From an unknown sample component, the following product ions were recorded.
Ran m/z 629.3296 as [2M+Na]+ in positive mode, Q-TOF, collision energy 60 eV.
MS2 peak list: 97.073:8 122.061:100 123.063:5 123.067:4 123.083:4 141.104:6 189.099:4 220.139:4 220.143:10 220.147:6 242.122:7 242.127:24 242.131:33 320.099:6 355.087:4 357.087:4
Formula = C15H21N5O2
Smiles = Cc1noc(C2CN(C(=O)c3ccc(C)n3C)CCN2C)n1
Name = 4-(1,5-dimethyl-1H-pyrrole-2-carbonyl)-1-methyl-2-(3-methyl-1,2,4-oxadiazol-5-yl)piperazine
